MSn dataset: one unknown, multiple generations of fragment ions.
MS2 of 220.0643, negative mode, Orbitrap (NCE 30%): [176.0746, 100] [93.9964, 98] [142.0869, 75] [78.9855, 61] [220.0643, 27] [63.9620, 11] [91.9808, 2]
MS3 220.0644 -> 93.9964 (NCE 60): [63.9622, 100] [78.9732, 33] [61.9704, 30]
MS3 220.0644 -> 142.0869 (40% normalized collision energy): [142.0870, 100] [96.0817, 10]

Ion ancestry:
C8H14NO4S- -(C7H10O2)-> CH4NO2S-
C8H14NO4S- -(CH2O2S)-> C7H12NO2-
Adduct	[M-H]-
Formula	C8H15NO4S
Smiles	CS(=O)(=O)N1CCC(CC(=O)O)CC1
